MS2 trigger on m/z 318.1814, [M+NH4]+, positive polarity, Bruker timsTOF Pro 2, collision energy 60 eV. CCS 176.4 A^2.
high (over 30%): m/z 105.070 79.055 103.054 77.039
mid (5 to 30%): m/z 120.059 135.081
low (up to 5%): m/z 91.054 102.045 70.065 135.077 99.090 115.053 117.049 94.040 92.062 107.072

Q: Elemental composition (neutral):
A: C17H20N2O3
Q: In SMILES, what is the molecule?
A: CN(Cc1cccc(N(C)C)c1)C(=O)c1cc(O)cc(O)c1
